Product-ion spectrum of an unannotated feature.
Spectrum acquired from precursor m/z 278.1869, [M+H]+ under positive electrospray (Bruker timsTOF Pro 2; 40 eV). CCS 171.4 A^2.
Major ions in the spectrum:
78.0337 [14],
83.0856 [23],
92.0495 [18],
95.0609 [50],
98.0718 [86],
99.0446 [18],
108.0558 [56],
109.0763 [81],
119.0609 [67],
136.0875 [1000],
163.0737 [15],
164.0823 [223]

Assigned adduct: [M+H]+. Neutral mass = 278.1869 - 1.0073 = 277.1796 Da.
Mass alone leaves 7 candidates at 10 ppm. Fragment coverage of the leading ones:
C15H23N3O2 +2.2 ppm, 100%
C13H28NO3P -3.8 ppm, 97%
C14H28ClNO2 -4.4 ppm, 88%
Fragments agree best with C15H23N3O2, which has 6 rings plus double bonds and a +2.2 ppm error.
Observed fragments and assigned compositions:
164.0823 C8H10N3O+, loss of C7H14O
136.0875 C7H10N3+, loss of C8H14O2
119.0609 C7H7N2+, loss of C8H17NO2
109.0763 C6H9N2+, loss of C9H15NO2
108.0558 C5H6N3+, loss of C10H18O2
98.0718 C4H8N3+, loss of C11H16O2
95.0609 C5H7N2+, loss of C10H17NO2
Conclusion: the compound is COC1CC1C(=O)Nc1cc(C)n(C2CCCCC2)n1, formula C15H23N3O2.
Stereo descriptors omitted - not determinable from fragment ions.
